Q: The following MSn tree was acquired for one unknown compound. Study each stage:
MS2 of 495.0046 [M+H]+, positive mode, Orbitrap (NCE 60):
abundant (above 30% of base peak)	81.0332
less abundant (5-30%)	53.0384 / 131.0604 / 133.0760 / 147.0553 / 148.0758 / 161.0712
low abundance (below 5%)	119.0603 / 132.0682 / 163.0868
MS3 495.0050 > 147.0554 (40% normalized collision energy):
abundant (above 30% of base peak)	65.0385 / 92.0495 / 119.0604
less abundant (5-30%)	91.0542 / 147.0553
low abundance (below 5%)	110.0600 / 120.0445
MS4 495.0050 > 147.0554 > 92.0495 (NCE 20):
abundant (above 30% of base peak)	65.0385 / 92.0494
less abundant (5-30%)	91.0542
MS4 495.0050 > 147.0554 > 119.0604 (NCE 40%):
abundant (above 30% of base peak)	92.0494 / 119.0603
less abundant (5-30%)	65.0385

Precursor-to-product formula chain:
C20H20BrN2O4S2+ -(C12H13BrO3S2)-> C8H7N2O+ -(C2HNO)-> C6H6N+
C20H20BrN2O4S2+ -(C12H13BrO3S2)-> C8H7N2O+ -(CO)-> C7H7N2+
1. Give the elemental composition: C20H19BrN2O4S2
2. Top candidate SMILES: COc1ccc(C=NNS(=O)(=O)c2ccc(Br)cc2)cc1CSCc1ccco1
